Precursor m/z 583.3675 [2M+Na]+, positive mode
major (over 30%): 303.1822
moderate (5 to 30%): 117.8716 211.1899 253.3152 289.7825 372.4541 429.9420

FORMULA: C14H24N4O2
SMILES: CCc1n[nH]c(=O)c(CNC(=O)N(CC)CC)c1CC
INSTRUMENT: Bruker timsTOF Pro 2
COLLISION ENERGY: 40 eV
CCS: 249.7
